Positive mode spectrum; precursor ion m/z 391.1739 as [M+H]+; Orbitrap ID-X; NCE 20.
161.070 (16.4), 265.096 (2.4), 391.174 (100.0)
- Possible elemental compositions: C18H18N10O (+0.3 ppm), C20H21F3N4O (-0.3 ppm), C16H33Cl2FN2OS (-2.2 ppm), C14H31O10P (+2.9 ppm), C17H22N6O5 (+3.7 ppm); 53 CHNOPSFCl formulas within 5 ppm
- Based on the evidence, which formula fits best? C20H21F3N4O
- Note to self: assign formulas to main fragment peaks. 161.070 C9H9N2O+
- What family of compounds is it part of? Diazinanes / Piperazines
- Identify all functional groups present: tertiary amine, aniline nitrogen, benzene ring, piperazine, imidazole, trifluoromethyl
- Structure, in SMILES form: O=c1[nH]c2ccccc2n1CCN1CCN(c2cccc(C(F)(F)F)c2)CC1
- Name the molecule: Flibanserin
